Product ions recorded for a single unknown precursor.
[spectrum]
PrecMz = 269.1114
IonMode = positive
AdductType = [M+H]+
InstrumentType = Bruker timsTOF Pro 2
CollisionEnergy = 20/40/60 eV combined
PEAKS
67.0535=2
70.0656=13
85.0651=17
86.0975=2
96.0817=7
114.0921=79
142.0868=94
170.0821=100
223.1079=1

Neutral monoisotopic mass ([M+H]+): 269.1114 - 1.0073 = 268.1041 Da
Candidates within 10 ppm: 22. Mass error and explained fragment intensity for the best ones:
C10H15F3N2O3 +2.4 ppm, 100%
C8H12N8O3 +3.3 ppm, 100%
C12H16N2O5 -6.7 ppm, 100%
The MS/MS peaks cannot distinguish C10H15F3N2O3 from C8H12N8O3. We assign C10H15F3N2O3 (+2.4 ppm error, RDBE 3).
How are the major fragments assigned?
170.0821 C8H12NO3+, loss of C2H4F3N
142.0868 C7H12NO2+, loss of C3H4F3NO
114.0921 C6H12NO+, loss of C4H4F3NO2
96.0817 C6H10N+, loss of C4H6F3NO3
85.0651 C5H9O+, loss of C5H7F3N2O2
70.0656 C4H8N+, loss of C6H8F3NO3
Putative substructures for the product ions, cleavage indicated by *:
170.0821 *C(=O)CN1CCCCC(O)C1=O
142.0868 *CN1CCCCC(O)C1=O
85.0651 *CCCCC(*)O
All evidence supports C10H15F3N2O3 with the connectivity O=C(CN1CCCCC(O)C1=O)NCC(F)(F)F.
